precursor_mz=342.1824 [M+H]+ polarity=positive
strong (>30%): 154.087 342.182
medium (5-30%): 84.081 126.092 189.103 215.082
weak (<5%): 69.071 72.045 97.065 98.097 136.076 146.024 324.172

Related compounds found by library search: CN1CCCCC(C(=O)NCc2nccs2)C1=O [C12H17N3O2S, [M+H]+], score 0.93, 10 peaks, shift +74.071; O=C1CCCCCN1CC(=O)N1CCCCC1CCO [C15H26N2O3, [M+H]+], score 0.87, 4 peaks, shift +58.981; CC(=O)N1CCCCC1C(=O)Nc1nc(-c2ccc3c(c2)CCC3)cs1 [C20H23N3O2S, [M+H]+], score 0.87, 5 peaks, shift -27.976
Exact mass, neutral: 341.1739
Neutral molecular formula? C19H23N3O3
Peak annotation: 215.082 C12H11N2O2+, 189.103 C11H13N2O+, 154.087 C8H12NO2+, 126.092 C7H12NO+, 84.081 C5H10N+
From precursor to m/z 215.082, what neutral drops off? C7H13NO
Annotated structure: Cc1nc(-c2cccc(NC(=O)C3CCCCN(C)C3=O)c2)oc1C
Instrument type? Bruker timsTOF Pro 2
CE: stepped 20/40/60 eV
Collision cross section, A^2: 190.5
